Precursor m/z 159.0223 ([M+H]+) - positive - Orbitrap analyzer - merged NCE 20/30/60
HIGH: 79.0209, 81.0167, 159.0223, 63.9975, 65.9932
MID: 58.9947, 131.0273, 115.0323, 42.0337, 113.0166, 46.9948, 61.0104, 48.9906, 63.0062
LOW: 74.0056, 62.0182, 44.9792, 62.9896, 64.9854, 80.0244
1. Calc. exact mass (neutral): 158.0150
2. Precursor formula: C5H7N2O2S+
3. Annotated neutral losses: CO (carbon monoxide) to 131.0273; CO2 (carbon dioxide) to 115.0323; CH2O2 (formic acid (or H2O + CO)) to 113.0166
4. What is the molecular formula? C5H6N2O2S
5. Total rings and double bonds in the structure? 4
6. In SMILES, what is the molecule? OC(=O)Cc1nnc(C)s1
7. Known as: 2-(5-Methyl-1,3,4-thiadiazol-2-yl)acetic acid
